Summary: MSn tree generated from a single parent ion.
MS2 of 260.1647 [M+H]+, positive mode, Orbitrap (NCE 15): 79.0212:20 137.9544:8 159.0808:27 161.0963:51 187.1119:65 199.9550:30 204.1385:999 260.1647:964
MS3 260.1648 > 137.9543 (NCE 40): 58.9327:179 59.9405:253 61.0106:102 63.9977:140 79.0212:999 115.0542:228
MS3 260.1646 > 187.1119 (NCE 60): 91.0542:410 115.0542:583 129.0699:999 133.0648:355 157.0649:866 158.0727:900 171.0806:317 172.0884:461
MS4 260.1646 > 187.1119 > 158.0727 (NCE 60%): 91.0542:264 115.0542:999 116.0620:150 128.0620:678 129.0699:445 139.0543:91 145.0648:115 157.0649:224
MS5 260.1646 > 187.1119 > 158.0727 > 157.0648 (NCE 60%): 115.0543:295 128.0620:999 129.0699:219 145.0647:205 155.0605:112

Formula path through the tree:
C16H22NO2+ -(C3H7NO)-> C13H15O+ -(C2H5)-> C11H10O+ -(H)-> C11H9O+
FORMULA	C16H21NO2
CLASS	Benzenoids / Indanes
SMILES	CCC(=O)NCCC1CCc2ccc3c(c21)CCO3
NAME	Ramelteon
